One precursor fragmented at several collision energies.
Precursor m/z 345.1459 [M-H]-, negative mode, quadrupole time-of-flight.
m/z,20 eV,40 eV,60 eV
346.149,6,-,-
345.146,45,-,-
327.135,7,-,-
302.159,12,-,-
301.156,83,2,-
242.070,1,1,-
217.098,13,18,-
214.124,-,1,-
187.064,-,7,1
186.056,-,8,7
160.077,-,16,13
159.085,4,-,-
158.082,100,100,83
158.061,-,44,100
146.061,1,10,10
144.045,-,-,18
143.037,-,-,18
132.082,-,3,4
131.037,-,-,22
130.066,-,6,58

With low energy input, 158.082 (C7H12NO3-) is the prominent product ion; with high energy input, 158.061 (C10H8NO-) is.
{"fragments": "301.156 C17H21N2O3-, 217.098 C12H13N2O2-, 160.077 C10H10NO-, 158.082 C7H12NO3-, 158.061 C10H8NO-, 144.045 C9H6NO-, 130.066 C9H8N-", "formula": "C18H22N2O5", "smiles": "CN1C(=O)CC(C(=O)N(CC(=O)O)C2CCOCC2)c2ccccc21"}
